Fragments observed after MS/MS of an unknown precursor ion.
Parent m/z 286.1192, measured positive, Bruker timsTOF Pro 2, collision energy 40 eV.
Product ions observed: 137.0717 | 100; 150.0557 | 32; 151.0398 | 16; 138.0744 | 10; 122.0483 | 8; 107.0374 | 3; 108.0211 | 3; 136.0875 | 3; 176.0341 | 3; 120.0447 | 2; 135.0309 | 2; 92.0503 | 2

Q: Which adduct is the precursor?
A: [M+H-H2O]+
Q: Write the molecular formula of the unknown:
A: C15H17N3O4
Q: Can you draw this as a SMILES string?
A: COc1cc(NC(=O)c2cc(C(C)C)[nH]n2)ccc1C(=O)O
Q: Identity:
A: 2-methoxy-4-[5-(propan-2-yl)-1H-pyrazole-3-amido]benzoic acid
